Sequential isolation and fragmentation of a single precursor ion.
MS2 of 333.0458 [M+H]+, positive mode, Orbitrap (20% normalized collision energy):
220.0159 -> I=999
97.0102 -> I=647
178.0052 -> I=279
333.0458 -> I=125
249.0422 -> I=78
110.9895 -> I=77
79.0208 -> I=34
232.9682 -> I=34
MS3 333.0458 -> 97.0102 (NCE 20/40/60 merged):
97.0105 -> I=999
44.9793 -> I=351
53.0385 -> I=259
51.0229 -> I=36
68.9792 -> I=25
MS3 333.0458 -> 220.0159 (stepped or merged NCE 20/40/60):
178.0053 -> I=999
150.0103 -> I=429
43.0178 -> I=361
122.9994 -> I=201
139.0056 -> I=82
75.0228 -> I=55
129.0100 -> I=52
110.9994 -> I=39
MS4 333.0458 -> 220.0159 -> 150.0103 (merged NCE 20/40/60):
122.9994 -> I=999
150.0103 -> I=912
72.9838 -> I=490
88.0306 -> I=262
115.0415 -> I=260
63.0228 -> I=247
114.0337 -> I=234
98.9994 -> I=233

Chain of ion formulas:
C16H14ClN2O2S+ -(C11H9ClN2O2)-> C5H5S+
C16H14ClN2O2S+ -(C5H7NS)-> C11H7ClNO2+ -(C3H2O2)-> C8H5ClN+
{"formula": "C16H13ClN2O2S", "smiles": "Cc1onc(-c2ccccc2Cl)c1C(=O)NCc1ccsc1"}
